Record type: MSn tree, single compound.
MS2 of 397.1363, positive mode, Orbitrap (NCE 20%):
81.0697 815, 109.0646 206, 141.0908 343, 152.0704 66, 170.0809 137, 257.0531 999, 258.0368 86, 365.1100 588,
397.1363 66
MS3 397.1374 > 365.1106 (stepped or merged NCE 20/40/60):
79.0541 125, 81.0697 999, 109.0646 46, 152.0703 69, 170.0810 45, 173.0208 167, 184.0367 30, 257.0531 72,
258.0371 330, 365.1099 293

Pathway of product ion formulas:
C19H20F3N2O4+ -(CH4O)-> C18H16F3N2O3+
Ionization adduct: [M+H]+. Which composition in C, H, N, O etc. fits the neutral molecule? C19H19F3N2O4. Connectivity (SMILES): COC(=O)C1CCC(NC(=O)c2cc(-c3ccccc3C(F)(F)F)on2)CC1.
